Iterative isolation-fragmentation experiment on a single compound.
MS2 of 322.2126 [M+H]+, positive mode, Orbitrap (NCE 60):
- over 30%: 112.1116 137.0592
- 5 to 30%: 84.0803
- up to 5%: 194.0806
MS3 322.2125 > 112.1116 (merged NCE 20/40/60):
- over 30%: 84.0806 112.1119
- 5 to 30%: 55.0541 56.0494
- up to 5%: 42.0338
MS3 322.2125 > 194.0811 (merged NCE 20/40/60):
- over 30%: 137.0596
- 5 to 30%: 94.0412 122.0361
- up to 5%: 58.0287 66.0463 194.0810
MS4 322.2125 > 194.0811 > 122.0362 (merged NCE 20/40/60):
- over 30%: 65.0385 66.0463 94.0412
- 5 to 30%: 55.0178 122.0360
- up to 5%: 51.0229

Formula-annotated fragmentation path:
C17H28N3O3+ -(C10H14N2O3)-> C7H14N+
C17H28N3O3+ -(C7H16N2)-> C10H12NO3+ -(C3H6NO)-> C7H6O2+
Question: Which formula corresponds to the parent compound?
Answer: C17H27N3O3
Question: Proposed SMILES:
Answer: N(Cc1ccc(OCC(N)=O)c(OC)c1)CC1CCCN1CC
Question: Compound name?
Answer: 2-[4-({[(1-ethyl-2-pyrrolidinyl)methyl]amino}methyl)-2-methoxyphenoxy]acetamide
